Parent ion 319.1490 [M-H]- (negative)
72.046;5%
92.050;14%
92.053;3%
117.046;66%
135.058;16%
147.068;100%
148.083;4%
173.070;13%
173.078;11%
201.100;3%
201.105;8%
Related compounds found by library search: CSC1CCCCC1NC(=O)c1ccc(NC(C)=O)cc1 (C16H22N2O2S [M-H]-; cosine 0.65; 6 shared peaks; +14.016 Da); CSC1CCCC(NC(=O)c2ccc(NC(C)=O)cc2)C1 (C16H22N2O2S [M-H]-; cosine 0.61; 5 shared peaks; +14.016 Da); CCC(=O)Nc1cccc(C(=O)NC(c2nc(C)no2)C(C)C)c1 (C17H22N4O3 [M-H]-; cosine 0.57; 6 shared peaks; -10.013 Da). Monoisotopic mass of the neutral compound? 320.1558. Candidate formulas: C17H24N2O2S (+1.3 ppm), C14H25FN2O3S (-2.2 ppm), C14H22F2N2O4 (+4.7 ppm), C13H20N8S (+9.7 ppm); 35 CHNOPSFCl formulas within 10 ppm. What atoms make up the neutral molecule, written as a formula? C17H24N2O2S. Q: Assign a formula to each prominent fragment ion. 173.070 C10H9N2O-; 147.068 C9H9NO-; 117.046 C7H5N2-; 92.050 C6H6N-; 72.046 C3H6NO-. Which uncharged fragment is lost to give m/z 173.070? C7H14OS. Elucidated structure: C1CCC(SCC)C1NC(=O)c1cccc(NC(=O)CC)c1. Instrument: Bruker timsTOF Pro 2. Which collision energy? 60 eV. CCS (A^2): 183.5.
